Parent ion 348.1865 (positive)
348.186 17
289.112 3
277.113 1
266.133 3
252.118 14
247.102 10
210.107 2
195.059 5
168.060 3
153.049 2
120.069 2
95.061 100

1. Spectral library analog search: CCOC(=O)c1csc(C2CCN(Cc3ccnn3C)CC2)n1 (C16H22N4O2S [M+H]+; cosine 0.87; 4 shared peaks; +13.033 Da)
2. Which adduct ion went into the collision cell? [M+H]+
3. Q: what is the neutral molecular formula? C17H25N5OS
4. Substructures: amide, tertiary amine, pyrazole, thiazole
5. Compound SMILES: CC(=O)N(c1nc(CN(Cc2cnn(C)c2)C(C)C)cs1)C1CC1
6. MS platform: Bruker timsTOF Pro 2
7. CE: stepped 20/40/60 eV
8. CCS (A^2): 180.9
